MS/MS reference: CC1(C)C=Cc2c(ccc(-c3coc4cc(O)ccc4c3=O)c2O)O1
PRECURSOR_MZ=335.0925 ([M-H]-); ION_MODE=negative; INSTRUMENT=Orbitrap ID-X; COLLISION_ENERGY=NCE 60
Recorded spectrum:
91.0184; I=717
93.0341; I=319
107.0498; I=385
109.0290; I=163
135.0082; I=999
153.0188; I=167
161.0237; I=164
182.0367; I=270
183.0445; I=383
199.0759; I=784
213.0551; I=188
227.0344; I=225
231.0808; I=220
261.0550; I=221
275.0709; I=219
291.1023; I=776
305.0451; I=519
307.0972; I=174
319.0607; I=483
335.0922; I=398
